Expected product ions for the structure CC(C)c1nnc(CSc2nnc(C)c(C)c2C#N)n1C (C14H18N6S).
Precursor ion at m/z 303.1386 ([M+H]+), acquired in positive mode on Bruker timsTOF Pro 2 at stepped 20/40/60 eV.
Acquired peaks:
abundant: 138.103 [C7H12N3+]	303.139 [C14H19N6S+]
less abundant: 84.081	94.066	170.076 [C7H12N3S+]	270.159
low abundance: 95.073	108.081	111.080 [C5H9N3+]	122.072 [C6H8N3+]	124.087 [C6H10N3+]	126.103 [C6H12N3+]	269.151
Collision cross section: 172.8
